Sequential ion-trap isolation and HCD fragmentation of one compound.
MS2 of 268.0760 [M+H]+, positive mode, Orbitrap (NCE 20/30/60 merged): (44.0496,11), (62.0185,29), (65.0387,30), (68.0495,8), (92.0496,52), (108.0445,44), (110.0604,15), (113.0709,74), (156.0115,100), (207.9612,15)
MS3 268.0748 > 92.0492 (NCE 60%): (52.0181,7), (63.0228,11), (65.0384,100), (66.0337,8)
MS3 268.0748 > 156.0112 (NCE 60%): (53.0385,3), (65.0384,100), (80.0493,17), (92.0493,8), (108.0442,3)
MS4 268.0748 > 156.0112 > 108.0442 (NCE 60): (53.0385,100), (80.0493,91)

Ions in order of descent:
C11H14N3O3S+ -(C5H8N2O3S)-> C6H6N+
C11H14N3O3S+ -(C5H8N2O)-> C6H6NO2S+ -(OS)-> C6H6NO+
{"formula": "C11H13N3O3S", "smiles": "Cc1noc(NS(=O)(=O)c2ccc(N)cc2)c1C", "name": "sulfisoxazole"}
